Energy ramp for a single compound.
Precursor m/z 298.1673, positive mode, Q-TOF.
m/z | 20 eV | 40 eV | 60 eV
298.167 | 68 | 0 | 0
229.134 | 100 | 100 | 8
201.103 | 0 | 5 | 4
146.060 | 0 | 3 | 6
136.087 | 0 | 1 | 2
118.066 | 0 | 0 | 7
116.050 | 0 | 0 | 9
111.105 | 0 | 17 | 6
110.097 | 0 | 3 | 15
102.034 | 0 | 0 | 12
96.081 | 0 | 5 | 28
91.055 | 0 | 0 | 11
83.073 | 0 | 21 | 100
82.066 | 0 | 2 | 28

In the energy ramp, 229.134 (C14H17N2O+) starts as the base peak and 83.073 (C5H9N+) ends as it.
{"adduct": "[M+H]+", "fragments": "229.134 C14H17N2O+; 111.105 C7H13N+; 110.097 C7H12N+; 102.034 C7H4N+; 96.081 C6H10N+; 91.055 C7H7+; 83.073 C5H9N+; 82.066 C5H8N+", "formula": "C16H19N5O", "smiles": "c1nnc(C2CCCCN2CCOc2ccc(C#N)cc2)[nH]1"}
